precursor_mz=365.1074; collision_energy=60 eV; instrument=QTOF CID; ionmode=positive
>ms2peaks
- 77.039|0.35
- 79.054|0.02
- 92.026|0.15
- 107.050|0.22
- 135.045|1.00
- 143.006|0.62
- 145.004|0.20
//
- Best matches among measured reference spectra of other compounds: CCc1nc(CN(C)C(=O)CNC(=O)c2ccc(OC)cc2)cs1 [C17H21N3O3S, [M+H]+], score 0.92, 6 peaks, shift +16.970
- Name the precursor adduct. [M+H]+
- Candidate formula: C18H18ClFN2O3
- Elucidated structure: c1(F)cccc(Cl)c1CN(C)C(=O)CNC(=O)c1ccc(OC)cc1
